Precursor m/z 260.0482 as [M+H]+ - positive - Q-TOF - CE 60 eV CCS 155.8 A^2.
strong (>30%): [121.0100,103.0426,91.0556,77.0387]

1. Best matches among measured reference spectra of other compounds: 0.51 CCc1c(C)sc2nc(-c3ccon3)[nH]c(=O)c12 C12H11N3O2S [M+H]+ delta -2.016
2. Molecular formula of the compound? C12H9N3O2S
3. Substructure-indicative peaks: 91.0556 = benzyl/tropylium, 77.0387 = phenyl
4. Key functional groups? methoxy; benzene ring; thiazole
5. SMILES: COc1ccccc1C=c1sc2ncnn2c1=O
